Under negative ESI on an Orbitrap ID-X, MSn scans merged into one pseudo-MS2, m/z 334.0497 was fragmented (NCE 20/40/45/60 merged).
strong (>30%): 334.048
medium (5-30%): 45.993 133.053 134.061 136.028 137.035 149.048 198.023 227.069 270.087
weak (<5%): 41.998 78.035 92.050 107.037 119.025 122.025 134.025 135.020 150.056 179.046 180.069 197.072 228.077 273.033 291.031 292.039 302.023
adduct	[M-H]-
neutral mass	335.0576
formula	C14H13N3O5S
fragments	198.023 C8H8NO3S-, 137.035 C6H5N2O2-, 136.028 C6H4N2O2-, 134.061 C8H8NO-, 133.053 C8H7NO-, 107.037 C6H5NO-, 45.993 NO2-
name	sulfanitran
smiles	CC(=O)Nc1ccc(S(=O)(=O)Nc2ccc([N+](=O)[O-])cc2)cc1
